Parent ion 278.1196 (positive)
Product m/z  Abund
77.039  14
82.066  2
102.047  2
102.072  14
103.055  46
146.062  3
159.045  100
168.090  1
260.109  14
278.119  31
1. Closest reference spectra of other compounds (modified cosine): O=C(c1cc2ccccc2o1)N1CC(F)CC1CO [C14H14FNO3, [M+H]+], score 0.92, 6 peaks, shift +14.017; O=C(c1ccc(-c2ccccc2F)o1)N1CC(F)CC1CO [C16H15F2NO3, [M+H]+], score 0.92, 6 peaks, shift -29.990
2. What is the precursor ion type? [M+H]+
3. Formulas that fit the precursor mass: C10H19F4NOS (-0.1 ppm), C10H20ClN5S (-1.7 ppm), C15H16FNO3 (+3.3 ppm), C10H19N3O4S (+9.7 ppm), C10H14F3N5O (-9.8 ppm); 22 CHNOPSFCl formulas within 10 ppm
4. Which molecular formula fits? C15H16FNO3
5. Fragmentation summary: 260.109 C15H15FNO2+; 146.062 C6H9FNO2+; 103.055 C8H7+; 102.072 C5H9FN+
6. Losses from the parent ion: H2O (water) to 260.109
7. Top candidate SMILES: C1C(F)CC(CO)N1C(=O)c1cc2cc(C)ccc2o1
8. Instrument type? Bruker timsTOF Pro 2
9. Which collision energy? 20/40/60 eV combined
10. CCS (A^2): 163.8
